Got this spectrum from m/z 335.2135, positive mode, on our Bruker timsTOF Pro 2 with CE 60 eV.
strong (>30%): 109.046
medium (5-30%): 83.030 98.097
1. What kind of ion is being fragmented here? [M+H]+
2. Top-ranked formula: C19H27FN2O2
3. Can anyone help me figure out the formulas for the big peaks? 109.046 C7H6F+; 98.097 C6H12N+
4. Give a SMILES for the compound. CC(=O)NCC1CCN(C(=O)C(C)CCc2ccccc2F)CC1
5. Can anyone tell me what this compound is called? N-({1-[4-(2-fluorophenyl)-2-methylbutanoyl]piperidin-4-yl}methyl)acetamide
